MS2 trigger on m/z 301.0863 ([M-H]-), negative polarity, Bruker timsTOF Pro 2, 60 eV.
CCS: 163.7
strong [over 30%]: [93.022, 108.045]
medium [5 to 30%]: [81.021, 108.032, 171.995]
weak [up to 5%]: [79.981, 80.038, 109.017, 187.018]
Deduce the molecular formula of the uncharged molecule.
C12H18N2O5S
What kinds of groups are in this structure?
carboxylic acid; methoxy; sulfonamide; pyridine
Enter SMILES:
COc1cncc(S(=O)(=O)NC(CC(C)C)C(=O)O)c1
